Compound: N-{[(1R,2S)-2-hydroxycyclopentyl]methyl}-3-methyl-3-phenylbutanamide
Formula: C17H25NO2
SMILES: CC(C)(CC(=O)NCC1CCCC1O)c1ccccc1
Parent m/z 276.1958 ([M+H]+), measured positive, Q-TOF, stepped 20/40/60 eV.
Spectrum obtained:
276.1962   0.09
258.1857   0.45
190.1225   0.04
161.0970   0.08
140.1077   0.02
119.0865   1.00
116.1080   0.19
98.0972   0.36
91.0548   0.91
81.0704   0.15
79.0545   0.08
77.0386   0.02
CCS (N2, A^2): 168.3
